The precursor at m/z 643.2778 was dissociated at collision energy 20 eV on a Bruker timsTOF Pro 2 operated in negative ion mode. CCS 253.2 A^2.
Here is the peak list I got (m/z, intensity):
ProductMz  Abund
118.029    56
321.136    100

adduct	[2M-H]-
neutral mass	322.1430
formula	C18H18N4O2
fragments	321.136 C18H17N4O2-; 118.029 C7H4NO-
groups	amide, nitrile, benzene ring, pyrazole
smiles	O=C(C1CCCc2cn[nH]c21)N1CC(Oc2ccc(C#N)cc2)C1
name	4-{[1-(4,5,6,7-tetrahydro-1H-indazole-7-carbonyl)azetidin-3-yl]oxy}benzonitrile
